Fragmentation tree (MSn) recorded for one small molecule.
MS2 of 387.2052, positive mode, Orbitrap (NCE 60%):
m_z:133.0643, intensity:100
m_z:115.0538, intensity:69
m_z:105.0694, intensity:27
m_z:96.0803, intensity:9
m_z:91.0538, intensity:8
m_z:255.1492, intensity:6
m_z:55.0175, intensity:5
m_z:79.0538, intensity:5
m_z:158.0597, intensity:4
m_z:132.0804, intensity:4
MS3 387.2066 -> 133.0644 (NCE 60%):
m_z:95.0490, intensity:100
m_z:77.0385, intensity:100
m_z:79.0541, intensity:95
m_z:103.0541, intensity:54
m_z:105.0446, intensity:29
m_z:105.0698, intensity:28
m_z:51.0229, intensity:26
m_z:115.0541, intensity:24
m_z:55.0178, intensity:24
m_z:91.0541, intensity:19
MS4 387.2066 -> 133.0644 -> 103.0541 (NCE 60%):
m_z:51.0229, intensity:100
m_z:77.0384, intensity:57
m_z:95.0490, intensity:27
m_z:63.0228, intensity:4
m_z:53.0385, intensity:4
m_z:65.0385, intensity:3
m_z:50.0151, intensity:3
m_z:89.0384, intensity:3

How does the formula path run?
C25H27N2O2+ -(C16H18N2O)-> C9H9O+ -(CH2O)-> C8H7+
Which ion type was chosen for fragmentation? [M+H]+. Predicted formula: C25H26N2O2. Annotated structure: CCC(CC)(C1=NC2c3ccccc3CC2O1)C1=NC2c3ccccc3CC2O1.
